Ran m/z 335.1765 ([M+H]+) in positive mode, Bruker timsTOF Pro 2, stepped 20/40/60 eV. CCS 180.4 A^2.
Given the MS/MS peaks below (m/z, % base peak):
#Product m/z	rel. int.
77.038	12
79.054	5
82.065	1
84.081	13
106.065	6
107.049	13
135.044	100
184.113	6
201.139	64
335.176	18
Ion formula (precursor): C21H23N2O2+. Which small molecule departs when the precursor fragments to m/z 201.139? C8H6O2. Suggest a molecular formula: C21H22N2O2. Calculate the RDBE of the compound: 12. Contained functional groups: amide, phenol, benzene ring, indole, piperidine. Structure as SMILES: c1ccc2cc(C3CCN(C(=O)c4ccc(C)cc4O)CC3)[nH]c2c1.
